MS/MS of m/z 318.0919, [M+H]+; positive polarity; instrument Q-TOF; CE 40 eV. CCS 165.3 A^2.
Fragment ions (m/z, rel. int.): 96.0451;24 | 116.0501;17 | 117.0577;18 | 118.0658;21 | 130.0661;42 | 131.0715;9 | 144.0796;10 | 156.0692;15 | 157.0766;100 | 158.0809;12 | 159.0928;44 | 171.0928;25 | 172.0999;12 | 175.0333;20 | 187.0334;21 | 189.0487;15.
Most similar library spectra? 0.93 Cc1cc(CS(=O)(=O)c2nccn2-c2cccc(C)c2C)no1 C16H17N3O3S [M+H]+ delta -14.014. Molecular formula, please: C15H15N3O3S. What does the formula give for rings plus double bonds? 10. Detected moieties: sulfone; benzene ring; imidazole. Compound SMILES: Cc1cc(CS(=O)(=O)c2nccn2-c2ccccc2C)no1.
